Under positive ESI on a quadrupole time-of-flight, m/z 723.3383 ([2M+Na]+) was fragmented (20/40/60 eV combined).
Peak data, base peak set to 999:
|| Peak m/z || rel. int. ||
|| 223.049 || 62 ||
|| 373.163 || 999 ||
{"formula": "C20H22N4O2", "fragments": "373.163 C20H22N4NaO2+, 223.049 C11H8N2NaO2+", "groups": "amide, benzene ring, pyridine, pyrimidine", "smiles": "C(CC(=O)NC(CCC)c1ccccn1)c1nc2ccccc2c(=O)[nH]1"}
